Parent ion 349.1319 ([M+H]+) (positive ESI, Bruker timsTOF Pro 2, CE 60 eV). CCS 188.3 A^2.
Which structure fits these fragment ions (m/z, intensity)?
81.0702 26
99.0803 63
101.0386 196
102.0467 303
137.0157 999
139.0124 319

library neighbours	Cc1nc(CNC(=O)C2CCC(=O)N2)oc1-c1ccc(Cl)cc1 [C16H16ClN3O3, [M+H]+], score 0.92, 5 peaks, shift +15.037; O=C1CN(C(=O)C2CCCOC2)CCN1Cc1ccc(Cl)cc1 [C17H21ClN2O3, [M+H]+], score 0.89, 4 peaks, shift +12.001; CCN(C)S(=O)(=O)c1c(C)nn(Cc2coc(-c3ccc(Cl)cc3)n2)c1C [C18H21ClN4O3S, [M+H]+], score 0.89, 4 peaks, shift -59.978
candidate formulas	C13H24ClF3N2OS (-1.1 ppm), C18H21ClN2O3 (+1.6 ppm), C9H22F2N6O2S2 (+9.3 ppm); 89 CHNOPSFCl formulas within 10 ppm
formula	C18H21ClN2O3
precursor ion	C18H22ClN2O3+
rdbe	9
groups	amide; benzene ring; aryl chloride
smiles	Cc1nc(CNC(=O)C2CCCOC2C)oc1-c1ccc(Cl)cc1
